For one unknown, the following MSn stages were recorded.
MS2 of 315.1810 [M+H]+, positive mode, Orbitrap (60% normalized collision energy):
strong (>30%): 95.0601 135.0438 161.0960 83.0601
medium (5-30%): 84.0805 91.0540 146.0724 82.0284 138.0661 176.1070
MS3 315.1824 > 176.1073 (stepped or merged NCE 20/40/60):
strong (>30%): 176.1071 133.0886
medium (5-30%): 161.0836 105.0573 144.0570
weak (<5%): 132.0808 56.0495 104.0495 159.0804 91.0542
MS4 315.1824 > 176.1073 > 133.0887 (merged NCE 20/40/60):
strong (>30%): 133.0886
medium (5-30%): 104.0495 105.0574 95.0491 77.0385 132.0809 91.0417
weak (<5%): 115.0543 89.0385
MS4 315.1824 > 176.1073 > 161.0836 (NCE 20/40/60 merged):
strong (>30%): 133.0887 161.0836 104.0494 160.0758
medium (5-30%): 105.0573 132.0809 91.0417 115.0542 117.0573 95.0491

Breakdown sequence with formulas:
C17H23N4O2+ -(C6H9N3O)-> C11H14NO+ -(C2H3O)-> C9H11N+
C17H23N4O2+ -(C6H9N3O)-> C11H14NO+ -(CH3)-> C10H11NO+
formula: C17H22N4O2
smiles: c1(C2CCCN2C(=O)NCc2cnn(C)c2)cccc(OC)c1
